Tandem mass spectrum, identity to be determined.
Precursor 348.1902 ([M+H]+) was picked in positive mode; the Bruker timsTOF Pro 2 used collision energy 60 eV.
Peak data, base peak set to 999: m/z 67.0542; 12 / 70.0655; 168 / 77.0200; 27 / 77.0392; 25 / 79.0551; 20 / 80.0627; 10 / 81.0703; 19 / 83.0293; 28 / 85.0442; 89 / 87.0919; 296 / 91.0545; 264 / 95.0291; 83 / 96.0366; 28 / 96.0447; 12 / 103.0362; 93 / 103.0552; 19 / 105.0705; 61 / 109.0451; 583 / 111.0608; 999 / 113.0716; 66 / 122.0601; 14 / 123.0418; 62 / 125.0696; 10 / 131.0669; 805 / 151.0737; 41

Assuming [M+H]+, subtracting the adduct gives 348.1902 - 1.0073 = 347.1829 Da for the neutral.
formula_candidates=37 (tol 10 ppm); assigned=C16H24F3N3O2; error=+2.5 ppm; rdbe=5
What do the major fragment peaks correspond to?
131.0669 C7H9F2+, loss of C9H16FN3O2
111.0608 C7H8F+, loss of C9H17F2N3O2
109.0451 C7H6F+, loss of C9H19F2N3O2
91.0545 C7H7+, loss of C9H18F3N3O2
87.0919 C4H11N2+, loss of C12H14F3NO2
Correct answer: O=C(NC1CC1)NC1CCN(C(=O)C2CCCC(C(F)(F)F)C2)C1 with formula C16H24F3N3O2
